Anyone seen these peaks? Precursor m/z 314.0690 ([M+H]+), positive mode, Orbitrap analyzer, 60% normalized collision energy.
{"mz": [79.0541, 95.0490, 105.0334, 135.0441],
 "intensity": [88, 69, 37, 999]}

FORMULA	C16H12ClN3O2
SMILES	c12cc(Cl)ccc1ncnc2NCc1ccc2c(c1)OCO2
NAME	MBCQ
